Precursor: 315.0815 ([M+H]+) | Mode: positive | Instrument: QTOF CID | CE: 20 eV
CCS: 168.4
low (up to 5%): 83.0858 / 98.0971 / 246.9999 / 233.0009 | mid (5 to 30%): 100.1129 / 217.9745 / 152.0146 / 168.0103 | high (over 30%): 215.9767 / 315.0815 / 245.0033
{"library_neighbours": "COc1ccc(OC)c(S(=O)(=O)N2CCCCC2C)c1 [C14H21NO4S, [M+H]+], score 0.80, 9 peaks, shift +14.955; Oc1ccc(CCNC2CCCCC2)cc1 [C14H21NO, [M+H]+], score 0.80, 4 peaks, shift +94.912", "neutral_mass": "314.0737", "formula": "C13H15FN2O4S", "groups": "sulfonamide; benzene ring; aryl fluoride", "smiles": "CCC1(C)CN(S(=O)(=O)c2cc3oc(=O)[nH]c3cc2F)C1", "name": "6-[(3-ethyl-3-methylazetidin-1-yl)sulfonyl]-5-fluoro-2,3-dihydro-1,3-benzoxazol-2-one"}
